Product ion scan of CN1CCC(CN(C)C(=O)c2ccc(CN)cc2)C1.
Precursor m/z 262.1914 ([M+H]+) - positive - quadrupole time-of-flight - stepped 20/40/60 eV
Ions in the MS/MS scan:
77.0386   15% (C6H5+)
79.0540   12% (C6H7+)
81.0450   3%
84.0803   8% (C5H10N+)
89.0386   57% (C7H5+)
91.0543   4% (C7H7+)
96.0809   24% (C6H10N+)
98.0969   3% (C6H12N+)
105.0336   32% (C7H5O+)
106.0523   5% (C6H6N2+)
106.0650   22% (C7H8N+)
109.0756   5% (C6H9N2+)
116.0499   10% (C8H6N+)
133.0287   4%
134.0605   89% (C8H8NO+)
162.0915   6% (C10H12NO+)
163.0978   18% (C10H13NO+)
191.1314   5% (C12H17NO+)
262.1922   100% (C15H24N3O+)
Ion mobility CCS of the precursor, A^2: 163.4
